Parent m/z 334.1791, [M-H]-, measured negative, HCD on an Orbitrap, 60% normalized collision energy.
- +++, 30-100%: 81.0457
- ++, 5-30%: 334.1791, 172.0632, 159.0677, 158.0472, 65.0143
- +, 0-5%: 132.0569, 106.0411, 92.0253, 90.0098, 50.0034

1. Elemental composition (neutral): C18H21N7
2. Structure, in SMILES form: Cc1nccn1-c1cc(NCc2ccnc(N3CCCC3)c2)ncn1
3. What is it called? 6-(2-methyl-1H-imidazol-1-yl)-N-{[2-(pyrrolidin-1-yl)pyridin-4-yl]methyl}pyrimidin-4-amine
